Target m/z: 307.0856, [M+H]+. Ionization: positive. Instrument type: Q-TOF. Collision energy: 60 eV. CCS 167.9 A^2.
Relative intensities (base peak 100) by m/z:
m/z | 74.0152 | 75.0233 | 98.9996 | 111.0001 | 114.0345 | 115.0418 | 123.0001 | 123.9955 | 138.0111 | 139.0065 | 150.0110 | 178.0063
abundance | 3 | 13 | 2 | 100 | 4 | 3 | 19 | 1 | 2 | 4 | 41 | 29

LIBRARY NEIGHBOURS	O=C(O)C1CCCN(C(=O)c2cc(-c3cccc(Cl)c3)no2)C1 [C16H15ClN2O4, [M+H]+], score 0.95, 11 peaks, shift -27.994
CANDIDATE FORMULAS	C13H20ClO4P (-1.5 ppm), C14H7FN8 (+1.8 ppm), C21H10N2O (-3.2 ppm), C15H15ClN2O3 (+3.9 ppm), C13H12ClFN6 (-4.2 ppm); 66 CHNOPSFCl formulas within 10 ppm
FORMULA	C15H15ClN2O3
SMILES	Cc1onc(-c2cccc(Cl)c2)c1C(=O)N1CC(C)(O)C1
